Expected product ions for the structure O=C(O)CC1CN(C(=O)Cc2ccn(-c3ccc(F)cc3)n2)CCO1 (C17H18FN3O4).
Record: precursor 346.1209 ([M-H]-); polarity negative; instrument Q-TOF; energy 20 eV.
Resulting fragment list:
{144.066, 999}|{346.120, 713}|{175.068, 363}|{219.058, 224}|{302.132, 107}|{201.048, 99}|{262.099, 26}
